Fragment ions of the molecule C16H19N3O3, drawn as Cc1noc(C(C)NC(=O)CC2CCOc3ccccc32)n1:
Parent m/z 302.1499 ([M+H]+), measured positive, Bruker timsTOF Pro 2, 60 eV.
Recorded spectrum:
77.0391 19
79.0547 19
91.0548 3
103.0544 19
105.0704 100
115.0543 3
131.0497 17
133.0651 26
